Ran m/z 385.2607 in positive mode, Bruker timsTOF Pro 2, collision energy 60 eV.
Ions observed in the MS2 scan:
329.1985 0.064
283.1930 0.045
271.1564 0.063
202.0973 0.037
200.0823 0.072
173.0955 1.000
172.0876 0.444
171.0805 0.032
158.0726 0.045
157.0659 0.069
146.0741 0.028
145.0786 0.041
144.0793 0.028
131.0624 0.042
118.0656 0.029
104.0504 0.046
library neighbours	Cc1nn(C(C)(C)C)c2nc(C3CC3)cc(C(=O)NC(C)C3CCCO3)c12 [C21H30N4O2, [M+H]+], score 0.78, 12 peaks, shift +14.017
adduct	[M+H]+
formula	C22H32N4O2
fragments	329.1985 C18H25N4O2+, 200.0823 C11H10N3O+, 172.0876 C10H10N3+
rdbe	9
smiles	Cc1nn(C(C)(C)C)c2nc(C3CC3)cc(C(=O)N3CCCC3C(C)(C)O)c12
